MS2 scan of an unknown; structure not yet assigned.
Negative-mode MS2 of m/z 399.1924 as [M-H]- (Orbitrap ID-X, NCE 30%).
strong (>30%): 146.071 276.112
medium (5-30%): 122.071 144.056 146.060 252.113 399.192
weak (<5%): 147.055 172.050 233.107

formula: C23H24N6O
smiles: Cc1cc(C)nc(NC(Cc2ccccc2)C(=O)NCc2nc3ccccc3[nH]2)n1
